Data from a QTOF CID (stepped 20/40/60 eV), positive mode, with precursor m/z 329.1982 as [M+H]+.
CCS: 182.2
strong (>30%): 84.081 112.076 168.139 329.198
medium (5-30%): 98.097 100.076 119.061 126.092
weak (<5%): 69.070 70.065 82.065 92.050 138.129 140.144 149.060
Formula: C18H24N4O2
Smiles: C1CCC(=O)N(C(CC(C)C)c2nc(Cc3cccnc3)no2)C1
